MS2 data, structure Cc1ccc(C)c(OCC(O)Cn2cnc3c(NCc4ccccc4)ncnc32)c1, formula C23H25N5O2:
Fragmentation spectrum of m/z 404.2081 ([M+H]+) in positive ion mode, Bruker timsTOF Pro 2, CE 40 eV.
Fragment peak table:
91.055: 100.0 [C7H7+], 148.062: 4.3 [C6H6N5+], 149.070: 2.1, 161.097: 2.4 [C11H13O+], 192.088: 5.7 [C8H10N5O+], 226.109: 6.4 [C12H12N5+]
238.109: 16.5 [C13H12N5+], 239.117: 35.5, 266.140: 15.7 [C15H16N5+], 282.135: 8.0 [C15H16N5O+], 404.208: 16.9 [C23H26N5O2+]
Collision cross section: 192.4
